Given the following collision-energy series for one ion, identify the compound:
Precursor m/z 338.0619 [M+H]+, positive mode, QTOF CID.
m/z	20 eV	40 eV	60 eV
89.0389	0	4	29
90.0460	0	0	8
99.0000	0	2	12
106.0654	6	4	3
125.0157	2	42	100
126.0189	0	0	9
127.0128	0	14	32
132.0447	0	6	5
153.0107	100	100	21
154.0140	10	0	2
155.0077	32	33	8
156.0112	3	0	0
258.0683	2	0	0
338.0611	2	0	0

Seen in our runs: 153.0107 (C8H6ClO+) tops the low-energy scan, 125.0157 (C7H6Cl+) tops the high-energy scan.
FORMULA: C16H16ClNO3S
SMILES: Cc1cc(C(=O)Nc2ccccc2CS(C)(=O)=O)ccc1Cl
